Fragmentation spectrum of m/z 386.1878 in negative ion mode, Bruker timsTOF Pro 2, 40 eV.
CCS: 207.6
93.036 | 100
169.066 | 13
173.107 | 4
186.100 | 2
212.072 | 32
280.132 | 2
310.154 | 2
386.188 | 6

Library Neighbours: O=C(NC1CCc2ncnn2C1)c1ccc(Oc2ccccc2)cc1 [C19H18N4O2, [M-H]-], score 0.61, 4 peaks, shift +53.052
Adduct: [M-H]-
Candidate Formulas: C13H30FN5O5S (-0.2 ppm), C24H25N3O2 (+1.0 ppm), C21H26FN3O3 (-1.9 ppm), C18H33ClF3NS (-6.1 ppm); 72 CHNOPSFCl formulas within 10 ppm
Formula: C24H25N3O2
Precursor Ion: C24H24N3O2-
Fragments: 212.072 C13H10NO2-; 173.107 C11H13N2-; 169.066 C12H9O-; 93.036 C6H5O-
Smiles: c1(Oc2cccc(C(=O)NCC3CCN(c4ccncc4)CC3)c2)ccccc1
